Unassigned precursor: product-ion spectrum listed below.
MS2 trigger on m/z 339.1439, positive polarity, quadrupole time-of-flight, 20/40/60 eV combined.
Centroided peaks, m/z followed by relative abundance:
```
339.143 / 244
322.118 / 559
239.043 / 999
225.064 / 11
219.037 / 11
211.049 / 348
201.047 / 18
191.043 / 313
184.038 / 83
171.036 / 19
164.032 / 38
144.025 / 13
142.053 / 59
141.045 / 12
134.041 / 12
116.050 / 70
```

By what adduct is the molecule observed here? [M+H]+. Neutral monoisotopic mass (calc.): 338.1354. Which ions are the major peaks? 322.118 C16H15F3N3O+, 239.043 C11H6F3N2O+, 211.049 C10H6F3N2+. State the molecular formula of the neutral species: C16H17F3N4O. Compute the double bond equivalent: 9. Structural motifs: amide; primary amine; benzene ring; piperidine; pyrazole; trifluoromethyl. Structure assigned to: 1-{3-[5-(trifluoromethyl)-1H-pyrazol-1-yl]benzoyl}piperidin-3-amine. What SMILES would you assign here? NC1CCCN(C(=O)c2cccc(-n3nccc3C(F)(F)F)c2)C1.
